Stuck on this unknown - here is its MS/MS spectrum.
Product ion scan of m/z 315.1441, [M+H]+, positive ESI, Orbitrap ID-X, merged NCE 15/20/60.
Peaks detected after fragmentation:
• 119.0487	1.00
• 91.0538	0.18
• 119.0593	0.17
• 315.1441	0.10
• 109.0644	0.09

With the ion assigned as [M+H]+, the free molecule has mass 315.1441 - 1.0073 = 314.1368.
Taking C16H18N4O3 from the 20 candidates at 5 ppm (-3.4 ppm error, RDBE 10).
Assign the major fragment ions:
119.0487 C8H7O+, loss of C8H12N4O2
91.0538 C7H7+, loss of C9H12N4O3
Conclusion: N-(2-METHOXYETHYL)-3-(4-METHYLBENZAMIDO)PYRAZINE-2-CARBOXAMIDE, C16H18N4O3, COCCNC(=O)c1nccnc1NC(=O)c1ccc(C)cc1.
